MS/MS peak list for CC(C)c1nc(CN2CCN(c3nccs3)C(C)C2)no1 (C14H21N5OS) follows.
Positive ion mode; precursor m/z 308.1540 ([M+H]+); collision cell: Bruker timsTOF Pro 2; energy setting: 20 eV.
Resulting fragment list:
96.081 (108, C6H10N+), 127.033 (57, C5H7N2S+), 139.033 (22, C6H7N2S+), 141.049 (51, C6H9N2S+), 180.059 (33, C8H10N3S+), 196.091 (999, C9H14N3S+), 198.088 (54), 308.154 (510, C14H22N5OS+)
CCS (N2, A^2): 175.9
